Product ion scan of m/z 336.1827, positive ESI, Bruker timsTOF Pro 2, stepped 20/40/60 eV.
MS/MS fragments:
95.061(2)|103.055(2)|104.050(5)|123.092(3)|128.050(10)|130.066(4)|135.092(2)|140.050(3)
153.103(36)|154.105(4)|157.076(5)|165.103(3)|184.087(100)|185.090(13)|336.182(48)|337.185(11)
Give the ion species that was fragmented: [M+H]+. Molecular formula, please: C19H21N5O. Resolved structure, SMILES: Cn1nccc1C1OCCC1CNc1cc(-c2ccccc2)ncn1.
